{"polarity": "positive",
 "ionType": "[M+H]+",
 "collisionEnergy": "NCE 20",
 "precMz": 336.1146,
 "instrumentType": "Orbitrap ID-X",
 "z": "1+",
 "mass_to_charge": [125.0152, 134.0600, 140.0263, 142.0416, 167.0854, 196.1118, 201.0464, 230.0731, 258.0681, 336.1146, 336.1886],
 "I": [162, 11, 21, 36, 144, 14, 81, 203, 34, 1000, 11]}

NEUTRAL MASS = 335.1077
PRECURSOR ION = C21H19ClNO+
FRAGMENTS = 258.0681 C15H13ClNO+; 230.0731 C14H13ClN+; 167.0854 C13H11+; 142.0416 C7H9ClN+; 125.0152 C7H6Cl+
NEUTRAL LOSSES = C6H6 (benzene) to 258.0681
DIAGNOSTIC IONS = 125.0152 = chlorobenzyl
FORMULA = C21H18ClNO
RDBE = 13
GROUPS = amide, benzene ring, aryl chloride
SMILES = O=C(NCc1ccccc1Cl)C(c1ccccc1)c1ccccc1
NAME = N-(2-chlorobenzyl)-2,2-diphenylacetamide
